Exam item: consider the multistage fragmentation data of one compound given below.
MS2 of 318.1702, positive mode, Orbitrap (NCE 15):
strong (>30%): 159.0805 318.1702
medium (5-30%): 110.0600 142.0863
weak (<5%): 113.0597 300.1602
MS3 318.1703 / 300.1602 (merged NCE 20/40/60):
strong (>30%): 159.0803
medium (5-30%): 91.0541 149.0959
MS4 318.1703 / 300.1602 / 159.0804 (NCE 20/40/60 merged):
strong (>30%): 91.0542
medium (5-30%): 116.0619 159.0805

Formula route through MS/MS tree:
C18H24NO4+, minus H2O gives C18H22NO3+, minus C7H11NO2 gives C11H11O+
{"adduct": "[M+H]+", "formula": "C18H23NO4", "smiles": "COCC1(C(=O)O)CCN(C(=O)c2ccc3c(c2)CCCC3)C1"}
